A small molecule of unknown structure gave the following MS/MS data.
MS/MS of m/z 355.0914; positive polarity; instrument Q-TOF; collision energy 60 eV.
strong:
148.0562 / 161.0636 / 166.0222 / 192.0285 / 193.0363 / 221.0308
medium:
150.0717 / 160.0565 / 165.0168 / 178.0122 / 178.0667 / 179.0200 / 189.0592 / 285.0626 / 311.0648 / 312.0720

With [M+H]+ as the ion type, we get M = 355.0914 - 1.0073 = 354.0841.
Within 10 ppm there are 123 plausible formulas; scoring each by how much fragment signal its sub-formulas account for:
C19H15FN2O2S +0.8 ppm, 100%
C11H11FN8O5 +1.4 ppm, 100%
C9H13F3N8O2S +2.0 ppm, 100%
C16H16F2N2O3S -2.4 ppm, 100%
Coverage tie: C19H15FN2O2S and C11H11FN8O5. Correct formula C19H15FN2O2S, mass error +0.8 ppm, RDBE 13.
The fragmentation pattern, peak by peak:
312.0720 C17H13FN2OS+, loss of C2H3O
311.0648 C17H12FN2OS+, loss of C2H4O
193.0363 C10H8FNS+, loss of C9H8NO2
192.0285 C10H7FNS+, loss of C9H9NO2
179.0200 C9H6FNS+, loss of C10H10NO2
178.0122 C9H5FNS+, loss of C10H11NO2
148.0562 C9H7FN+, loss of C10H9NO2S
Substructure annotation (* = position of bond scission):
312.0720 *Cc1cc(-c2csc(-c3ccccc3OC)n2)c(F)cc1N*
311.0648 *Cc1cc(-c2csc(-c3ccccc3OC)n2)c(F)cc1N*
Structure: COc1ccccc1-c1nc(-c2cc3c(cc2F)NC(=O)CC3)cs1 (C19H15FN2O2S).
